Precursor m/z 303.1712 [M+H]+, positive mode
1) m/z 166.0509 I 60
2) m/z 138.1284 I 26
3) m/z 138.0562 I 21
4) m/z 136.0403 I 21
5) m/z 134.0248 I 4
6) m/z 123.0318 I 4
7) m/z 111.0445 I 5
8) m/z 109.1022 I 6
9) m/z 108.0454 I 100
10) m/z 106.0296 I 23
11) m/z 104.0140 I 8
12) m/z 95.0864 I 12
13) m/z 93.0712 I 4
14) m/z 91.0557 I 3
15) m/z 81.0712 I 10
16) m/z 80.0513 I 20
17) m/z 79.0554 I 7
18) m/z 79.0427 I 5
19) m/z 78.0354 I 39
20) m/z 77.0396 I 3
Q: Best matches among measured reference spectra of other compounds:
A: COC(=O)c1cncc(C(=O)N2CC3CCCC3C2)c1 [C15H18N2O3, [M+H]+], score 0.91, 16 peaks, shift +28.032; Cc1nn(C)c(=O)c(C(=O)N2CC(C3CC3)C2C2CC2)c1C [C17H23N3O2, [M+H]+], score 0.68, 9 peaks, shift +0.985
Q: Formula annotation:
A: C17H22N2O3
Q: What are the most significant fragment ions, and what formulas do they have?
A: 166.0509 C8H8NO3+, 138.1284 C9H16N+, 138.0562 C7H8NO2+, 136.0403 C7H6NO2+, 108.0454 C6H6NO+, 106.0296 C6H4NO+, 80.0513 C5H6N+, 78.0354 C5H4N+
Q: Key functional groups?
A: ester, amide, methoxy, pyridine, pyrrolidine
Q: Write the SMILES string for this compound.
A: COC(=O)c1cncc(C(=O)N2CCC3(CCCCC3)C2)c1
Q: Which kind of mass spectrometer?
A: Bruker timsTOF Pro 2
Q: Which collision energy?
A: 60 eV
Q: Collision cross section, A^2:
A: 181.2
